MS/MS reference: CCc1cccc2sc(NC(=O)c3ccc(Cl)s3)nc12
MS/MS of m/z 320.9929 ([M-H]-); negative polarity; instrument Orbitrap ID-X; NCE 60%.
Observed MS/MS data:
peak_mz = { 80.9798,116.9564,177.0483 };
ab = { 80,100,22 };
annotation = ["C4HS-","",""]
